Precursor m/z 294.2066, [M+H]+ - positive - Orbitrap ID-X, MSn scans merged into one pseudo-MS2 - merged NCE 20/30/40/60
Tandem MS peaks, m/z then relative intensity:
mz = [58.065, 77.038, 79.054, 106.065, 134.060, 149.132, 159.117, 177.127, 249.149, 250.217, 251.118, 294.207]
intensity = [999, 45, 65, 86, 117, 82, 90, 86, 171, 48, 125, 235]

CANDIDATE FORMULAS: C17H27NO3 (+0.8 ppm), C10H27N7OS (-1.6 ppm), C14H28FNO4 (-3.1 ppm); 6 CHNOPSFCl formulas within 5 ppm
FORMULA: C17H27NO3
SMILES: CC1=CCCC2(C)OC2C2OC(=O)C(CN(C)C)C2CC1
NAME: DMAPT
